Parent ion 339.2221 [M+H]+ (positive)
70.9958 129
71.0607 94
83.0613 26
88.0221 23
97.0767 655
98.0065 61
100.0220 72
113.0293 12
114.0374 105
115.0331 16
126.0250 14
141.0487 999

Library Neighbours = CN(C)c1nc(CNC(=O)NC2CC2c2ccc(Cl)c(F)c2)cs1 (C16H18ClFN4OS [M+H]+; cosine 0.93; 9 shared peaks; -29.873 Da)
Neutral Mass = 338.2140
Formula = C17H30N4OS
Fragments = 141.0487 C6H9N2S+; 100.0220 C4H6NS+; 97.0767 C5H9N2+
Smiles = C1CN(C(=O)CC(C)(C)C)CCC1NCc1csc(N(C)C)n1
Instrument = Bruker timsTOF Pro 2
Collision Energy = 60 eV
Ccs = 177.9
